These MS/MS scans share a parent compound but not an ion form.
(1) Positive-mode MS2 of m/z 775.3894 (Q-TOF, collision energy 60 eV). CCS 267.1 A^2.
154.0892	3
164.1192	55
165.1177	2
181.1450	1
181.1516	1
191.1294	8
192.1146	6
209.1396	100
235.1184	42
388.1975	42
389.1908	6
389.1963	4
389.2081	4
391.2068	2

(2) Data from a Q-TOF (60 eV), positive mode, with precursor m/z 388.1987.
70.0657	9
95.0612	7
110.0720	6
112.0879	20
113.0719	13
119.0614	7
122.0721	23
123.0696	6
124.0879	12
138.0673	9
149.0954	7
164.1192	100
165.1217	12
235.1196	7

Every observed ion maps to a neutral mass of 387.1911 from 775.3894 as [2M+H]+; 387.1914 from 388.1987 as [M+H]+.
So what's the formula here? C19H25N5O4
What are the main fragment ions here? from the [M+H]+ precursor, 164.1192 C9H14N3+, 124.0879 C6H10N3+, 122.0721 C6H8N3+, 113.0719 C5H9N2O+, 112.0879 C5H10N3+
Write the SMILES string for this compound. COc1ccc(NC(=O)NC2CCCN(c3cc(C)nn3C)C2=O)cc1OC
